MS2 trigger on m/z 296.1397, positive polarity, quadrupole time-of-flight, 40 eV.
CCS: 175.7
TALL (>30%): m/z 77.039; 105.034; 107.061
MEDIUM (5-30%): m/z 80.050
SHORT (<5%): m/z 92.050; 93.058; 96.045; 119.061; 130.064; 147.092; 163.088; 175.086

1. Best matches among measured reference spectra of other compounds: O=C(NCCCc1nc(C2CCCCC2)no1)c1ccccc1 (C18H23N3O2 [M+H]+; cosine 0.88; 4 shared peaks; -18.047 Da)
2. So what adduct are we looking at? [M+H]+
3. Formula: C17H17N3O2
4. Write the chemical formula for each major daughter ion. 147.092 C9H11N2+; 107.061 C6H7N2+; 105.034 C7H5O+; 80.050 C5H6N+; 77.039 C6H5+
5. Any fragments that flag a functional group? 105.034 = benzoyl; 77.039 = phenyl
6. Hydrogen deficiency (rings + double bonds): 11
7. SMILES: O=C(NCc1ccncc1)C1CCN1C(=O)c1ccccc1
